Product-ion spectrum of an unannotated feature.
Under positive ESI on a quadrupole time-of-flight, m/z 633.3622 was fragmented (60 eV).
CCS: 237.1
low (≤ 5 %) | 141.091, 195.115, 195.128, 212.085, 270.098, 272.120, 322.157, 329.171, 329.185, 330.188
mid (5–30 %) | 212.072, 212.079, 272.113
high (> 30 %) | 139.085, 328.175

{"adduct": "[2M+Na]+", "formula": "C15H23N5O2", "name": "3-{[(1-tert-butyl-4-cyano-1H-pyrrol-2-yl)carbamoyl](methyl)amino}-N-methylpropanamide", "smiles": "CNC(=O)CCN(C)C(=O)Nc1cc(C#N)cn1C(C)(C)C"}
